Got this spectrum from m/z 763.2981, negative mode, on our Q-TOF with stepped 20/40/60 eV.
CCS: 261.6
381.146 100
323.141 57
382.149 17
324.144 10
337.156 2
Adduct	[2M-H]-
Formula	C21H22N2O5
Rdbe	12
Groups	carboxylic acid, amide, lactam, benzene ring
Smiles	Cc1ccc(N2CCCC2=O)c(C(=O)NCc2cccc(OCC(=O)O)c2)c1
